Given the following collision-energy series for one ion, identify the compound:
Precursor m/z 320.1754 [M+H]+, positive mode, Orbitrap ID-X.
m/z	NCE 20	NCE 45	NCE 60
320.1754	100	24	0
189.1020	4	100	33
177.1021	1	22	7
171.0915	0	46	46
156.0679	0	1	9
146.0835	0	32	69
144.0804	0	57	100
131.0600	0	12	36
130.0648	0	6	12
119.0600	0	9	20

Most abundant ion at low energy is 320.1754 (C20H22N3O+); at high energy it is 144.0804 (C10H10N+).
FORMULA	C20H21N3O
SMILES	Cc1[nH]c2ccccc2c1Cc1nc2ccccc2n1CC(C)O
